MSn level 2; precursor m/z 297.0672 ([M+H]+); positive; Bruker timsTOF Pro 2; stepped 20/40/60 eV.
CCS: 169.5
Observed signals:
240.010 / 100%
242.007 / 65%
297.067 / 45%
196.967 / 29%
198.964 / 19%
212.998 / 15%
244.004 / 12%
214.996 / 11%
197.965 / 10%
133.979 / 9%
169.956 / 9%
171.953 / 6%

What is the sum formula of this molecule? C13H14Cl2N4. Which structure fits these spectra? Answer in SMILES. CN1CCN(c2cnc3cc(Cl)c(Cl)cc3n2)CC1.
